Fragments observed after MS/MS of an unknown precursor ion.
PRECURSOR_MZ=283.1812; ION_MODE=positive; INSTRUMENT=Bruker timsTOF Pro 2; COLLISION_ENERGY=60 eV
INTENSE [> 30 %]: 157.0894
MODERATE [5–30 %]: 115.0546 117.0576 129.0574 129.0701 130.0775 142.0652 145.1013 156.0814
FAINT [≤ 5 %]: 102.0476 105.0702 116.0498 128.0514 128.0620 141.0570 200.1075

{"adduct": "[M+H-H2O]+", "formula": "C18H24N2O2", "name": "5-tert-butyl-N-[1-(1-hydroxyethyl)cyclopropyl]-1H-indole-2-carboxamide", "smiles": "CC(O)C1(NC(=O)c2cc3cc(C(C)(C)C)ccc3[nH]2)CC1"}
